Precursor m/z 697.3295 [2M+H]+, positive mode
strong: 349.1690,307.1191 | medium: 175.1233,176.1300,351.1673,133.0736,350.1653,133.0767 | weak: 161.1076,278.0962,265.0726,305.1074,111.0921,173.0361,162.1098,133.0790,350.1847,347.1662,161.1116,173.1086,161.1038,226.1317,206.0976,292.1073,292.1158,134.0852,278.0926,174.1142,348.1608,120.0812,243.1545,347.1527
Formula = C17H24N4O2S
Rdbe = 8
Smiles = CC(C)N1Cc2cccc(NS(=O)(=O)c3cn(C(C)C)cn3)c2C1
Instrument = Bruker timsTOF Pro 2
Collision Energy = 60 eV
Ccs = 257.2
